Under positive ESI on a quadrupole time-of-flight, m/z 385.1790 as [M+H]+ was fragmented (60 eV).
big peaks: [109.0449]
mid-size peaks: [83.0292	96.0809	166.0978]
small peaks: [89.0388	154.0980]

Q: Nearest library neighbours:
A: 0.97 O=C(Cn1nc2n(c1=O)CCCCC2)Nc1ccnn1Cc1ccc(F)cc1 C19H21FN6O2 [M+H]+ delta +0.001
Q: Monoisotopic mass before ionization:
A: 384.1710
Q: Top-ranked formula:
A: C19H21FN6O2
Q: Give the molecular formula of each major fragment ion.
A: 166.0978 C8H12N3O+; 109.0449 C7H6F+
Q: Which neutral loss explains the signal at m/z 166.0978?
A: C11H10FN3O
Q: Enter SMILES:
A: O=C(Cn1nc2n(c1=O)CCCCC2)Nc1ccnn1Cc1ccccc1F
